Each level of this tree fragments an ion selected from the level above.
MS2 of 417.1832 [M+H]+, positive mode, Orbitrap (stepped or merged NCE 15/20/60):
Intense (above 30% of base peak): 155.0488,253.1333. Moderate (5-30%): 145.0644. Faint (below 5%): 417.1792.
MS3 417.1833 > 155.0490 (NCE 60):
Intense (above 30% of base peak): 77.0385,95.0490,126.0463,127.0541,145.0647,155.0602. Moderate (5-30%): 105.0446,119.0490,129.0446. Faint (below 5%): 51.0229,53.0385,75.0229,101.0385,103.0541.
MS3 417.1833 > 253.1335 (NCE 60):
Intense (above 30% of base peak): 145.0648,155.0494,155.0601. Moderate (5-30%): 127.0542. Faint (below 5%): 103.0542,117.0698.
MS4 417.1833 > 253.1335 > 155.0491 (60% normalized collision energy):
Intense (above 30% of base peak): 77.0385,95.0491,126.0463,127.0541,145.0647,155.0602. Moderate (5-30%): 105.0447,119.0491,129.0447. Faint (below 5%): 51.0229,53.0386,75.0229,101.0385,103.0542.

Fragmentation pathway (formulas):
C23H22FN6O+ -(C12H15FN6)-> C11H7O+
C23H22FN6O+ -(C7H5FN4)-> C16H17N2O+ -(C5H10N2)-> C11H7O+
- What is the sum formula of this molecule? C23H21FN6O
- Any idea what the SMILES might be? O=C(c1cccc2ccccc12)N1CCN(Cc2nnnn2-c2cccc(F)c2)CC1
